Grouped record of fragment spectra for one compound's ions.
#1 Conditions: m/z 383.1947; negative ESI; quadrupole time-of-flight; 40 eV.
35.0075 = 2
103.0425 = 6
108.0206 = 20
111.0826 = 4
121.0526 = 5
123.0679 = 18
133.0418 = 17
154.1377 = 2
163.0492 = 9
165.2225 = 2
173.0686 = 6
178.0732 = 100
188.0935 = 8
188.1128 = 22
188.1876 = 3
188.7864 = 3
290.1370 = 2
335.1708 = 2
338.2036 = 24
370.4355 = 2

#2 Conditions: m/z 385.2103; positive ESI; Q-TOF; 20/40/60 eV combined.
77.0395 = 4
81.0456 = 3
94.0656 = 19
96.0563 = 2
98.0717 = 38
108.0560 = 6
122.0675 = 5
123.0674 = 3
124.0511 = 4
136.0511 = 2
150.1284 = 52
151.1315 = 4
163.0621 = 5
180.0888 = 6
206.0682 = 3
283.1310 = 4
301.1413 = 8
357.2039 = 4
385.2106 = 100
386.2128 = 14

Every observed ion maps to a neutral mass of 384.2020 from 383.1947 as [M-H]-, 384.2030 from 385.2103 as [M+H]+.
formula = C18H24N8O2
fragments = from the [M-H]- precursor, 188.0935 C9H10N5-, 178.0732 C7H8N5O-, 133.0418 C7H5N2O-, 108.0206 C4H2N3O-
smiles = C1c2c(nnn2CC(C)C)CCC1c1nc(CC(=O)Nc2ccn(C)n2)no1
